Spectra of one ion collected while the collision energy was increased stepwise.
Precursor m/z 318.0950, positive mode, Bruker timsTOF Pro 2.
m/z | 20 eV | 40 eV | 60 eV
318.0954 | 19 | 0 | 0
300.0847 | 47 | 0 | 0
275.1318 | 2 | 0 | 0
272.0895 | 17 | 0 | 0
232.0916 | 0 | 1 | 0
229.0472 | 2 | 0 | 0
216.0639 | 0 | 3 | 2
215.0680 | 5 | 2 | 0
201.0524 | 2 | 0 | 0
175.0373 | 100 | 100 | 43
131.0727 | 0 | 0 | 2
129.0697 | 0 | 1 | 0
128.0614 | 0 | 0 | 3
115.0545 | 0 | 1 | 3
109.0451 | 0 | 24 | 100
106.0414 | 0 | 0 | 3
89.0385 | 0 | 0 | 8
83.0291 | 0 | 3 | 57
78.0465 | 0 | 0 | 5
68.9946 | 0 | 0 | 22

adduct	[M+H]+
fragments	300.0847 C14H13F3NO3+, 272.0895 C13H13F3NO2+, 175.0373 C8H6F3O+, 68.9946 CF3+
formula	C14H14F3NO4
smiles	CN(Cc1cccc(OC(F)(F)F)c1)C(=O)C1CC1C(=O)O
